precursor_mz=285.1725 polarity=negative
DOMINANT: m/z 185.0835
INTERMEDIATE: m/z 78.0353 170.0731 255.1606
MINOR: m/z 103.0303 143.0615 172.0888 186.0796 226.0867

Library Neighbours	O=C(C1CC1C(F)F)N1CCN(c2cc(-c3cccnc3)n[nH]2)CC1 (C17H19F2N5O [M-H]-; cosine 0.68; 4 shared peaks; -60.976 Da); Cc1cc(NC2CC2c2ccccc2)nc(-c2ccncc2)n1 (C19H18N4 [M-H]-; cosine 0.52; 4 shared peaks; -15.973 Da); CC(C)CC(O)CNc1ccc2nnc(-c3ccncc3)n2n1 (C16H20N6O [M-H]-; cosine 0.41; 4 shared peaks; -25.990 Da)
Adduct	[M-H]-
Neutral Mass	286.1794
Candidate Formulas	C16H22N4O (+1.5 ppm), C16H30S2 (+3.1 ppm), C11H22F4N4 (+6.0 ppm); 10 CHNOPSFCl formulas within 10 ppm
Formula	C16H22N4O
Fragments	255.1606 C15H19N4-, 185.0835 C10H9N4-, 170.0731 C10H8N3-, 78.0353 C5H4N-
Smiles	Cc1cc(NC(CO)CC(C)C)nc(-c2ccncc2)n1
Instrument	Bruker timsTOF Pro 2
Collision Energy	40 eV
Ccs	173.7
